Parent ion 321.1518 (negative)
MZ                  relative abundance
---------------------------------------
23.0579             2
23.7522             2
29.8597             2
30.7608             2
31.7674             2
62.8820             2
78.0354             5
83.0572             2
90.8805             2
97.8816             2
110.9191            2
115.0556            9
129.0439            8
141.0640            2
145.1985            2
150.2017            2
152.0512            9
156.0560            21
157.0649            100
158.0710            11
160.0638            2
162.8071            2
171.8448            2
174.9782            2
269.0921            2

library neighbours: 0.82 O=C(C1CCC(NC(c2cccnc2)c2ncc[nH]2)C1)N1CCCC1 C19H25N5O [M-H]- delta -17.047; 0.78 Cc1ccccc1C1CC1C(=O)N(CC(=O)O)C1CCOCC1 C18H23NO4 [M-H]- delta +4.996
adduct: [M-H]-
neutral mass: 322.1594
formula: C19H19FN4
smiles: Fc1cccc(C2(CNC(c3cccnc3)c3ncc[nH]3)CC2)c1
name: {[1-(3-fluorophenyl)cyclopropyl]methyl}[(1H-imidazol-2-yl)(pyridin-3-yl)methyl]amine
instrument: Bruker timsTOF Pro 2
collision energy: 60 eV
ccs: 189.7
